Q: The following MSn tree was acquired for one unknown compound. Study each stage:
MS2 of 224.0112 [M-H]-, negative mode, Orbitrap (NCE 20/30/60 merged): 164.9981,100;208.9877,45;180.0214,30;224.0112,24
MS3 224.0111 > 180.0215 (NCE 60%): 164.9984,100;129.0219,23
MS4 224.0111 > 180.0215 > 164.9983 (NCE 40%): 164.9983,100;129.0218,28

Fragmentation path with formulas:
C10H7ClNO3- -(CO2)-> C9H7ClNO- -(CH3)-> C8H4ClNO-
Molecular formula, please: C10H8ClNO3
Putative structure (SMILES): COc1cc2c(C(=O)O)c[nH]c2cc1Cl
